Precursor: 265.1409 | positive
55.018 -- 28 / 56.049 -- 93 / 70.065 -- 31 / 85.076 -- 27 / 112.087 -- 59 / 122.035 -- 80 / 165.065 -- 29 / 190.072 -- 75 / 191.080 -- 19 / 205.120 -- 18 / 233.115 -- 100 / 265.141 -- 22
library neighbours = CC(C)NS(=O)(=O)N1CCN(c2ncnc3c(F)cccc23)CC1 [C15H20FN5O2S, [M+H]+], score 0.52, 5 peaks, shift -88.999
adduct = [M+H]+
formula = C11H16N6O2
fragments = 233.115 C10H13N6O+, 205.120 C9H13N6+, 191.080 C8H9N5O+, 190.072 C8H8N5O+, 165.065 C6H7N5O+, 85.076 C4H9N2+, 70.065 C4H8N+, 56.049 C3H6N+
smiles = COCc1cc(=O)n2[nH]c(N3CCNCC3)nc2n1
instrument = Orbitrap ID-X
collision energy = NCE 45%
